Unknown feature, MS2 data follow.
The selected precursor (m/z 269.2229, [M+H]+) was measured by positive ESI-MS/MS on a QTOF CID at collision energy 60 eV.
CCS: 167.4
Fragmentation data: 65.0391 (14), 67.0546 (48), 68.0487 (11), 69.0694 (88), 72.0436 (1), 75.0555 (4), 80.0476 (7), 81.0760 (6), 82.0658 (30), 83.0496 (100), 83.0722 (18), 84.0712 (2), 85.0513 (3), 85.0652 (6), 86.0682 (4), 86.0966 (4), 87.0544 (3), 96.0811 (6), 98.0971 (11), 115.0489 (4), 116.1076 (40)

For [M+H]+ the neutral molecule weighs 269.2229 - 1.0073 = 268.2156.
The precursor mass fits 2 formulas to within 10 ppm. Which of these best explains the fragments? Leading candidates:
C15H28N2O2 +2.0 ppm, 97%
C8H25FN8O +7.8 ppm, 12%
We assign C15H28N2O2, which fits the MS/MS peaks best (+2.0 ppm; RDBE = 3).
Top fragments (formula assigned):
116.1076 C6H14NO+, loss of C9H15NO
83.0496 C5H7O+, loss of C10H22N2O
82.0658 C5H8N+, loss of C10H21NO2
69.0694 C5H9+, loss of C10H20N2O2
67.0546 C5H7+, loss of C10H22N2O2
Fragment-to-structure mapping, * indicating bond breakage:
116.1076 *N(C)CC1CCOC1
83.0496 *CC1CCOC1
69.0694 *C1(*)CCCC1
67.0546 *C1(*)CCCC1
The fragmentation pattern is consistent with CCC1(CNC(=O)N(C)CC2CCOC2)CCCC1, formula C15H28N2O2.
